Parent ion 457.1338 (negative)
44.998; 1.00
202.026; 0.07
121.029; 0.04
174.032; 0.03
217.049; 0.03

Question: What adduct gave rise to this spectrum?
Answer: [M+HCOO]-
Question: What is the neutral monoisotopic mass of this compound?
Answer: 412.1369
Question: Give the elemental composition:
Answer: C19H24O10
Question: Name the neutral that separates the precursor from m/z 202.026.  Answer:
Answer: C9H19O8
Question: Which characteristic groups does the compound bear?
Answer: ester; alcohol; methoxy; glycoside; benzene ring; furan
Question: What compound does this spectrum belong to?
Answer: Cnidioside B methyl ester
Question: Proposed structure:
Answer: COC(=O)CCc1cc2ccoc2c(OC)c1OC1OC(CO)C(O)C(O)C1O
Question: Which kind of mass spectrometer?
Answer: Orbitrap ID-X
Question: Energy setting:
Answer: NCE 60%
